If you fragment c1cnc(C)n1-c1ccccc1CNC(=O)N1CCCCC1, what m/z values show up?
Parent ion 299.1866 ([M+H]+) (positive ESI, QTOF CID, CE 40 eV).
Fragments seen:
m/z=86.0975, I=2 | m/z=103.0552, I=2 | m/z=112.0767, I=4 | m/z=130.0660, I=27 | m/z=157.0768, I=5 | m/z=171.0924, I=3 | m/z=214.0981, I=100
